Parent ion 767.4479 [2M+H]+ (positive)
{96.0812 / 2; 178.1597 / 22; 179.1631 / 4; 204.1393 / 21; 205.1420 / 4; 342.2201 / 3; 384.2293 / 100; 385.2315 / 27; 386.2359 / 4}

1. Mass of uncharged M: 383.2209
2. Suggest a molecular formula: C22H29N3O3
3. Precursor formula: C44H59N6O6+
4. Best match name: 1-cyclohexyl-N-(4-acetamido-3-methoxyphenyl)-2,5-dimethyl-1H-pyrrole-3-carboxamide
5. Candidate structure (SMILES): COc1cc(NC(=O)c2cc(C)n(C3CCCCC3)c2C)ccc1NC(C)=O
6. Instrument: Bruker timsTOF Pro 2
7. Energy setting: stepped 20/40/60 eV
8. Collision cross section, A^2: 288.4
